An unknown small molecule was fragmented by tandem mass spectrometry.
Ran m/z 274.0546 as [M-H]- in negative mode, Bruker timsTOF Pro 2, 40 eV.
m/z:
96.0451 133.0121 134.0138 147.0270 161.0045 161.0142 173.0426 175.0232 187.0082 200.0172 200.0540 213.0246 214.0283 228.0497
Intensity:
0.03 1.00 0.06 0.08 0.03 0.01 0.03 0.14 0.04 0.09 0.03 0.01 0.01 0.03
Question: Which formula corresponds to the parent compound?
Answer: C14H13NO3S
Question: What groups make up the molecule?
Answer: carboxylic acid, amide, benzene ring, thiophene
Question: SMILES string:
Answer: O=C(O)CN(C(=O)c1ccc2sccc2c1)C1CC1
